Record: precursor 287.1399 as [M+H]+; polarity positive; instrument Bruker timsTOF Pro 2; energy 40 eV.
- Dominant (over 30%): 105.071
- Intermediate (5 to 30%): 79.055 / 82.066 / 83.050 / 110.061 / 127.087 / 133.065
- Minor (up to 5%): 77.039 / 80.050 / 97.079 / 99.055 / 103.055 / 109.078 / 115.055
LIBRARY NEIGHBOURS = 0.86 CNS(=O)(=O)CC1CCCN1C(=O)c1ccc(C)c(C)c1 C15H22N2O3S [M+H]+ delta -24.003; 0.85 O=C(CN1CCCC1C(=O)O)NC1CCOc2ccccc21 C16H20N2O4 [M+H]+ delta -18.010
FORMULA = C16H18N2O3
FRAGMENTS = 133.065 C9H9O+, 127.087 C6H11N2O+, 105.071 C8H9+, 103.055 C8H7+, 83.050 C5H7O+, 79.055 C6H7+, 77.039 C6H5+
DIAGNOSTIC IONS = 77.039 = phenyl
GROUPS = benzene ring
SMILES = Cc1cccc2c1OC(c1nc(C3CCOCC3)no1)C2
